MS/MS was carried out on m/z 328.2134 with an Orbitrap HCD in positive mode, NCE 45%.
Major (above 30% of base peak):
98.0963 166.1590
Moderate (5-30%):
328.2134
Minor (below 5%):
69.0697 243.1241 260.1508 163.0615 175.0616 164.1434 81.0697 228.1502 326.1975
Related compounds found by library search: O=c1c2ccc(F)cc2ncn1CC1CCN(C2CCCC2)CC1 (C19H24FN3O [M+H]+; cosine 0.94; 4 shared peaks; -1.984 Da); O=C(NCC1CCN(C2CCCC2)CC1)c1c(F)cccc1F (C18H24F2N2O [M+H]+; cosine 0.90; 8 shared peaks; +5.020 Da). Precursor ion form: [M+H]+. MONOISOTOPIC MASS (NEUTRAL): 327.2059. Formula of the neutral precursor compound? C18H25N5O. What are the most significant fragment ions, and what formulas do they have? 243.1241 C13H15N4O+, 166.1590 C11H20N+, 98.0963 C6H12N+, 69.0697 C5H9+. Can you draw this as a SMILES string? c1(-n2cccn2)ccc(=O)n(CC2CCN(C3CCCC3)CC2)n1.
